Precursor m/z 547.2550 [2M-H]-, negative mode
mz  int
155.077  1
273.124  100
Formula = C15H18N2O3
Instrument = Bruker timsTOF Pro 2
Collision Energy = 20 eV
Ccs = 233.6
